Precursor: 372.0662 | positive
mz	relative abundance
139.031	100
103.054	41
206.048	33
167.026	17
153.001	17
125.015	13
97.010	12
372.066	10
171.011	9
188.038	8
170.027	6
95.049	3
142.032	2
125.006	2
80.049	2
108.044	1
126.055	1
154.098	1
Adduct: [M+H]+
Formula: C16H18ClNO5S
Smiles: O=C(O)C1CCS(=O)(=O)C12CN(C(=O)CCc1ccccc1Cl)C2
Instrument: Orbitrap ID-X
Collision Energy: merged NCE 20/30/60
